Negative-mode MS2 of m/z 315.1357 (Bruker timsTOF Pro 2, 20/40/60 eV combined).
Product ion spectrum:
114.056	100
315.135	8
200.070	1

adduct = [M-H]-
formula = C17H20N2O4
smiles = O=C(O)C1CCCN1C(=O)Cc1ccc(N2CCCC2=O)cc1
